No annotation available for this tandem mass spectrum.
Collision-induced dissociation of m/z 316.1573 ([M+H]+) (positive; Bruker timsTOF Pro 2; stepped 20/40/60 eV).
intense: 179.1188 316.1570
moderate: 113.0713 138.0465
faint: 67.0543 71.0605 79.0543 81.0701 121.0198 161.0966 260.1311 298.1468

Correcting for [M+H]+, the parent compound comes out at 316.1573 - 1.0073 = 315.1500 Da.
formula_candidates=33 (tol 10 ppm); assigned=C16H18FN5O; error=+1.5 ppm; rdbe=10
Explained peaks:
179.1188 C10H15N2O+, loss of C6H4FN3
138.0465 C6H5FN3+, loss of C10H14N2O
113.0713 C5H9N2O+, loss of C11H10FN3
The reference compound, CCc1nnc(CC2CCC(Nc3ncc(C#N)cc3F)C2)o1, has the formula C16H18FN5O.
